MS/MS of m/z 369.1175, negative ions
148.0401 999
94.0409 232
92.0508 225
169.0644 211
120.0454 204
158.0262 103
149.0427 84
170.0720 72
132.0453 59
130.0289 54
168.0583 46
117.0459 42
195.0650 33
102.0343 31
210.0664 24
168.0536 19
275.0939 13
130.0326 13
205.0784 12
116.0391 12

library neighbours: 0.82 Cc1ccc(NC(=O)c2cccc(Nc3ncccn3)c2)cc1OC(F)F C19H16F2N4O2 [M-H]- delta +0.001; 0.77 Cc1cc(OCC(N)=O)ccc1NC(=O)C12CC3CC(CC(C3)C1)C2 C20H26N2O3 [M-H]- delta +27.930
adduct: [M-H]-
formula: C19H16F2N4O2
precursor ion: C19H15F2N4O2-
groups: amide, aniline nitrogen, benzene ring, pyrimidine
smiles: Cc1cc(NC(=O)c2cccc(Nc3ncccn3)c2)ccc1OC(F)F
instrument: Bruker timsTOF Pro 2
collision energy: 60 eV
ccs: 195.5
